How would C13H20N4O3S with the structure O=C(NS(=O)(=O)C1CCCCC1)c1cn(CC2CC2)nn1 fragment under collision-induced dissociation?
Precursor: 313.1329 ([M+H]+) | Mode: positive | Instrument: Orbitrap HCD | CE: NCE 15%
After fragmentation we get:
SHORT (0-5%):
85.0396
MEDIUM (5-30%):
83.0855 [C6H11+] 313.1326 [C13H21N4O3S+] 55.0543 [C4H7+] 122.0600 150.0662 [C7H8N3O+]
TALL (30-100%):
167.0927 [C7H11N4O+] 168.0767
